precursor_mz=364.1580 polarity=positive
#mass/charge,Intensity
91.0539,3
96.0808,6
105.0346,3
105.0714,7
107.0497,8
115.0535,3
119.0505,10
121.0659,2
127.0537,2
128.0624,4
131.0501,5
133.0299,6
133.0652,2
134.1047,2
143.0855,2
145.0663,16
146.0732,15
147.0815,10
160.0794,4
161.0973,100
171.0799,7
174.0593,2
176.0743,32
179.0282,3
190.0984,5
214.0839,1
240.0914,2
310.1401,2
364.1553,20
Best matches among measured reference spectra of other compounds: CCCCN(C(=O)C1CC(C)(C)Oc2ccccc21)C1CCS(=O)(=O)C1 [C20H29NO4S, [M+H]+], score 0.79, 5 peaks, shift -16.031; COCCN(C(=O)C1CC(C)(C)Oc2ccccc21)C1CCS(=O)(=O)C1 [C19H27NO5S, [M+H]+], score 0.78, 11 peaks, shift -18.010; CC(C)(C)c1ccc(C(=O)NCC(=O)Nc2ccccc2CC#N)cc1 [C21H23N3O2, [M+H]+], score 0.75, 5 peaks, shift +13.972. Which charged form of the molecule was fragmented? [M+H]+. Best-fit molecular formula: C19H25NO4S. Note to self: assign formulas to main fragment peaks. 176.0743 C7H14NO2S+, 161.0973 C11H13O+, 145.0663 C10H9O+. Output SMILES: C=CCN(C(=O)C1CC(C)(C)Oc2ccccc21)C1CCS(=O)(=O)C1. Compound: N-(1,1-dioxo-1lambda6-thiolan-3-yl)-2,2-dimethyl-N-(prop-2-en-1-yl)-3,4-dihydro-2H-1-benzopyran-4-carboxamide. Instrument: Bruker timsTOF Pro 2. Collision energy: stepped 20/40/60 eV. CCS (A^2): 190.6.
